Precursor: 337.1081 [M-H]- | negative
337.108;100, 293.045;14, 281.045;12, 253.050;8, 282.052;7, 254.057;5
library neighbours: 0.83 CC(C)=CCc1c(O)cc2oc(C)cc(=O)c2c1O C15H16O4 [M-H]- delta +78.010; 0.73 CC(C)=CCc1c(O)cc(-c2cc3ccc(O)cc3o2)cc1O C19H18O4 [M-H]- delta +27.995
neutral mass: 338.1154
candidate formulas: C20H18O5 (-0.1 ppm), C10H16F2N6O5 (+1.0 ppm), C11H20F2N6S2 (-1.5 ppm), C13H20F6OS (+4.4 ppm), C13H15FN6O4 (+4.4 ppm); 41 CHNOPSFCl formulas within 5 ppm
formula: C20H18O5
fragments: 282.052 C16H10O5-; 281.045 C16H9O5-; 254.057 C15H10O4-; 253.050 C15H9O4-
neutral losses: C4H8 (butene) to 281.045
class: Phenylpropanoids and polyketides > Isoflavonoids
np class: Shikimates and Phenylpropanoids; Isoflavonoids
smiles: CC(C)=CCc1c(O)cc2occ(-c3ccc(O)cc3)c(=O)c2c1O
name: Wighteone
main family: Fabaceae
instrument: Orbitrap ID-X
collision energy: stepped or merged NCE 20/60
